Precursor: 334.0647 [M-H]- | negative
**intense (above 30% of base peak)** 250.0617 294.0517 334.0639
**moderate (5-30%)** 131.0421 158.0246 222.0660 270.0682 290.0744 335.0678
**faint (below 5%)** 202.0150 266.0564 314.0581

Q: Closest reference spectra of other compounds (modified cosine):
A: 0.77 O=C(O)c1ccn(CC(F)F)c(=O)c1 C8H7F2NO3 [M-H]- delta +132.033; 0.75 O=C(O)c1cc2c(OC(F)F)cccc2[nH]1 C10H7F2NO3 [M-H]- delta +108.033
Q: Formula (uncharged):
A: C15H11F2N3O4
Q: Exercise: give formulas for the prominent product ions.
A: 294.0517 C15H8N3O4-, 270.0682 C14H9FN3O2-, 250.0617 C14H8N3O2-
Q: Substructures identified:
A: carboxylic acid, amide, benzene ring, furan, pyrazole
Q: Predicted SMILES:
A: c1c(C(=O)O)oc2ccc(NC(=O)c3cnn(C)c3C(F)F)cc12
Q: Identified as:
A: 5-[5-(difluoromethyl)-1-methyl-1H-pyrazole-4-amido]-1-benzofuran-2-carboxylic acid
Q: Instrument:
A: Bruker timsTOF Pro 2
Q: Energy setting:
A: 20 eV
Q: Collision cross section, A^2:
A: 196.2
